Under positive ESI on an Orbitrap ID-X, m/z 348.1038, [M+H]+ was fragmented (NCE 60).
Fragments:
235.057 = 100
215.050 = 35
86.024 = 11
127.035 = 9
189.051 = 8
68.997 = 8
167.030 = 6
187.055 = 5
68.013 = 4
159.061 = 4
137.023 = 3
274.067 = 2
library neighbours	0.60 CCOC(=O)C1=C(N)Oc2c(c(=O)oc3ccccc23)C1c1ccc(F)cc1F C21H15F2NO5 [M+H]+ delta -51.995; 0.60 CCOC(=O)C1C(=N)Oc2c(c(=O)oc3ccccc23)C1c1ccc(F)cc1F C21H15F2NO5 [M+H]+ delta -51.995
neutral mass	347.0969
formula	C18H15F2NO4
precursor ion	C18H16F2NO4+
class	Phenylpropanoids and polyketides > Neoflavonoids
smiles	CCOC(=O)C1=C(N)Oc2cc(O)ccc2C1c1ccc(F)cc1F
